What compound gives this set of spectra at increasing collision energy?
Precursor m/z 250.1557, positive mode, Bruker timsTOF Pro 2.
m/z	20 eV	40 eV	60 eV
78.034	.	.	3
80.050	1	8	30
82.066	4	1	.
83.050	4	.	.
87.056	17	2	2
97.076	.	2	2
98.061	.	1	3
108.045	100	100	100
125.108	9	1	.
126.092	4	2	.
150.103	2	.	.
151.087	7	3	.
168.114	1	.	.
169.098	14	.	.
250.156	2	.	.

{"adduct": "[M+H]+", "fragments": "169.098 C8H13N2O2+; 108.045 C6H6NO+; 87.056 C3H7N2O+; 80.050 C5H6N+", "formula": "C13H19N3O2", "smiles": "Cn1cccc1C(=O)NCCNC(=O)C1CCC1", "name": "N-[2-(cyclobutylformamido)ethyl]-1-methyl-1H-pyrrole-2-carboxamide"}
